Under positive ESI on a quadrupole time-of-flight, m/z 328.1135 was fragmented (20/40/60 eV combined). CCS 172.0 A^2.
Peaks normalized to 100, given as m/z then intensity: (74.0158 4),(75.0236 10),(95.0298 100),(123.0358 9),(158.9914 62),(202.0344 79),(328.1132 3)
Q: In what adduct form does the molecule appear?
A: [M+H]+
Q: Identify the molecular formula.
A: C14H18FN3O3S
Q: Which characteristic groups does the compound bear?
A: sulfonamide, benzene ring, aryl fluoride
Q: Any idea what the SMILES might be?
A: C(C)(C)(C)c1nc(CN(C)S(=O)(=O)c2ccc(F)cc2)no1
